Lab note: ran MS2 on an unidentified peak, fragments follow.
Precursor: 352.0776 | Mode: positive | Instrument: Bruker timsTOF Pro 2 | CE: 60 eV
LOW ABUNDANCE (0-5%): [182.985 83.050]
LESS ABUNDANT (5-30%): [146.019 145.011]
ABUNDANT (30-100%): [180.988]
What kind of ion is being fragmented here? [M+H]+. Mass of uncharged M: 351.0696. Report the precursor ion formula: C17H19ClNO3S+. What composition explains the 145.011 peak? C9H5S+. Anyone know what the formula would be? C17H18ClNO3S. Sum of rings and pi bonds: 9. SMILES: O=C(Cc1csc2ccc(Cl)cc12)N1CCOCC12CCOC2.
